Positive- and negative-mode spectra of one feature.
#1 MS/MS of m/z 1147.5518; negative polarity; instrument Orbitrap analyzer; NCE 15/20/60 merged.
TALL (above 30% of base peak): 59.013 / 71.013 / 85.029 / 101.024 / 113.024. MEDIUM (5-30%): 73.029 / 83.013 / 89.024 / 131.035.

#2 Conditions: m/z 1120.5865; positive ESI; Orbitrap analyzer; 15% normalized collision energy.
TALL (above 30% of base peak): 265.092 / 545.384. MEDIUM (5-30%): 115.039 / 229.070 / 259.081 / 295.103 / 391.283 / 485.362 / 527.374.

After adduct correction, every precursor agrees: 1102.5536 from 1147.5518 as [M+HCOO]-; 1102.5527 from 1120.5865 as [M+NH4]+.
formula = C54H86O23
fragments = from the [M+NH4]+ precursor, 545.384 C33H53O6+, 527.374 C33H51O5+, 485.362 C31H49O4+, 295.103 C11H19O9+, 265.092 C10H17O8+
smiles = C=C(C)C(C)C1OC23CC4(CO2)C(CCC2C5(C)CCC(OC6OCC(O)C(OC7OC(CO)C(O)C(OC8OCC(O)C(O)C8O)C7O)C6OC6OC(CO)C(O)C6O)C(C)(C)C5CCC24C)C3C(C)(O)C1OC(C)=O
